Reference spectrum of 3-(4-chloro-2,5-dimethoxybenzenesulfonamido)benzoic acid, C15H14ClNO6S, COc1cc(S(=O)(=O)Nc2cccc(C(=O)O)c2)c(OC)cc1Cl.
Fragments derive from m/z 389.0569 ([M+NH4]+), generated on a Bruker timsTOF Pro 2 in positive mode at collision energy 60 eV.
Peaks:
[77.038,30]|[77.042,4]|[92.049,100]|[105.033,3]|[108.058,14]|[109.030,6]|[110.998,4]|[111.001,12]|[120.040,9]|[120.045,33]|[120.050,4]|[124.054,10]|[125.983,3]|[125.986,17]|[137.047,9]
Ion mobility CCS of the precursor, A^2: 190.1
